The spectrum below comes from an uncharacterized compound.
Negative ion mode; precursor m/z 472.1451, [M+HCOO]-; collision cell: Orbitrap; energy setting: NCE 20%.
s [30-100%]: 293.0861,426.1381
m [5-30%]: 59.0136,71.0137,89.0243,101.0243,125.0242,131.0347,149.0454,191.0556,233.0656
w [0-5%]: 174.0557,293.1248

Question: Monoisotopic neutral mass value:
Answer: 427.1478
Question: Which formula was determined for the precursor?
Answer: C20H26NO12-
Question: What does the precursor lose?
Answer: CH2O2 (formic acid from the adduct) to 426.1381
Question: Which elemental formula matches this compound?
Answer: C19H25NO10
Question: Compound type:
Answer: Carbohydrates and carbohydrate conjugates
Question: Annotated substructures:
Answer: alcohol; glycoside; benzene ring; indole
Question: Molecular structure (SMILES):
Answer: OCC1(O)COC(OCC2OC(Oc3c[nH]c4ccccc34)C(O)C(O)C2O)C1O
